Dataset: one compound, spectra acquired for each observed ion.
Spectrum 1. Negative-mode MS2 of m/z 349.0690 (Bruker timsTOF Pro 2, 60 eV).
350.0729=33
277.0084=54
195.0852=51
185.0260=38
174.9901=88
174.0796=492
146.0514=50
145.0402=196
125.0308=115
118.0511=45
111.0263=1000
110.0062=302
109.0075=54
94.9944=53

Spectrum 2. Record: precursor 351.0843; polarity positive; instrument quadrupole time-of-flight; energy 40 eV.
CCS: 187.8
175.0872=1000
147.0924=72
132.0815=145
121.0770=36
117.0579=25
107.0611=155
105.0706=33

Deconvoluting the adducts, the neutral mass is 350.0763 from 349.0690 as [M-H]-; 350.0770 from 351.0843 as [M+H]+.
1. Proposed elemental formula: C16H18N2O3S2
2. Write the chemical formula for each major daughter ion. from the [M+H]+ precursor, 175.0872 C10H11N2O+; 147.0924 C9H11N2+; 132.0815 C9H10N+; 121.0770 C7H9N2+; 107.0611 C6H7N2+
3. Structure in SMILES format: c1(S(=O)(=O)Nc2ccc(N3CCCC3=O)cc2)ccc(CC)s1
